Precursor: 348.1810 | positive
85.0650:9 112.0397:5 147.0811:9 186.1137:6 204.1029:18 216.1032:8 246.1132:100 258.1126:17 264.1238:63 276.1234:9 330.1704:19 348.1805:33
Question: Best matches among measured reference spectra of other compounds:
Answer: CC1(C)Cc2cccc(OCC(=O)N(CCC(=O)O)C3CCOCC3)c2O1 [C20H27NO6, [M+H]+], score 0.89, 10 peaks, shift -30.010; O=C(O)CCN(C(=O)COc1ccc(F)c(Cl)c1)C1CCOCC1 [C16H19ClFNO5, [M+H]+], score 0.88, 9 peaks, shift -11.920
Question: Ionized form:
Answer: [M+H]+
Question: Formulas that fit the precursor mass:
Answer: C19H25NO5 (+1.3 ppm), C12H22F5N5O (-2.1 ppm), C13H26N5O4P (+4.3 ppm), C13H27F2NO7 (-5.3 ppm); 41 CHNOPSFCl formulas within 10 ppm
Question: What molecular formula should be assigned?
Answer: C19H25NO5
Question: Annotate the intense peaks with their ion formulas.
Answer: 330.1704 C19H24NO4+, 264.1238 C14H18NO4+, 258.1126 C15H16NO3+, 246.1132 C14H16NO3+, 204.1029 C12H14NO2+
Question: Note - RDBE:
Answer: 8
Question: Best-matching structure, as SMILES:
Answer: O=C(O)CCN(C(=O)COc1ccc2c(c1)CCC2)C1CCOCC1
Question: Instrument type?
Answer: Bruker timsTOF Pro 2
Question: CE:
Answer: 20 eV
Question: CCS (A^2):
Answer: 188.4
